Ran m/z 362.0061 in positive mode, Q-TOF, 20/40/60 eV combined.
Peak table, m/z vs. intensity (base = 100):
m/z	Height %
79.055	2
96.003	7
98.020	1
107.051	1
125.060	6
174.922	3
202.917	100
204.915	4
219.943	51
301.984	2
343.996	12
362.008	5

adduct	[M+H]+
neutral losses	H2O (water) to 343.996
formula	C13H16BrNO4S
rdbe	6
groups	carboxylic acid; amide; thiophene; aryl bromide
smiles	C(C(=O)O)C1(NC(=O)c2scc(C)c2Br)CCOCC1
